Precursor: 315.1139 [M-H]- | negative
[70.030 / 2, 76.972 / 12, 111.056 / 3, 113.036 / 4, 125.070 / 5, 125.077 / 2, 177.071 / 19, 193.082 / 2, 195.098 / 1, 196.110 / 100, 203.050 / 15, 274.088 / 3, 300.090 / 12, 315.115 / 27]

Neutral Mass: 316.1205
Formula: C12H20N4O4S
Fragments: 300.090 C11H16N4O4S-, 274.088 C10H16N3O4S-, 203.050 C7H11N2O3S-, 196.110 C9H14N3O2-, 177.071 C6H13N2O2S-, 111.056 C5H7N2O-, 76.972 CHO2S-
Smiles: Cc1noc(C)c1NC(=O)NCC1CCCN1S(C)(=O)=O
Instrument: Bruker timsTOF Pro 2
Collision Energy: 20 eV
Ccs: 171.8
